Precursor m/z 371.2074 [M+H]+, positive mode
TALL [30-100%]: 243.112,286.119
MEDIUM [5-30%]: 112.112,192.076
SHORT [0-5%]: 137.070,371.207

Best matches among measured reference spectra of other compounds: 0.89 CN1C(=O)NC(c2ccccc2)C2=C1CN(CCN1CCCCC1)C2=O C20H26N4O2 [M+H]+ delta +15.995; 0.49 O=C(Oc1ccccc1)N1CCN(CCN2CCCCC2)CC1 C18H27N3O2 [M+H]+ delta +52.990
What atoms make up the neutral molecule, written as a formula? C20H26N4O3
Which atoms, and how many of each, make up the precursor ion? C20H27N4O3+
Determine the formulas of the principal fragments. 286.119 C15H16N3O3+; 243.112 C14H15N2O2+; 192.076 C9H10N3O2+; 137.070 C7H9N2O+; 112.112 C7H14N+
Which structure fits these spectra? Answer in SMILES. C1(c2ccc(O)cc2)NC(=O)N(C)C2=C1C(=O)N(CCN1CCCCC1)C2
Instrument: Orbitrap ID-X
Energy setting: NCE 45
